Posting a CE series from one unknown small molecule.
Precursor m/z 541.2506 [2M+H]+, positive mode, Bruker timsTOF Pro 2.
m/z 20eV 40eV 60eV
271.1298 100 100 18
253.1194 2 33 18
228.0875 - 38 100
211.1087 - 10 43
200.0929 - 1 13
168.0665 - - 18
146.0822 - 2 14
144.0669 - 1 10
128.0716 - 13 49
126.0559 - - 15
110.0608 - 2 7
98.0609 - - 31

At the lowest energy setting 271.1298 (C12H19N2O5+) is the base peak; at the highest, 228.0875 (C10H14NO5+) is.
FRAGMENTS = 271.1298 C12H19N2O5+, 253.1194 C12H17N2O4+, 228.0875 C10H14NO5+, 211.1087 C10H15N2O3+, 200.0929 C9H14NO4+, 168.0665 C8H10NO3+, 146.0822 C6H12NO3+, 128.0716 C6H10NO2+
FORMULA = C12H18N2O5
SMILES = CN1CC(C(=O)N2CCOC(CC(=O)O)C2)CC1=O
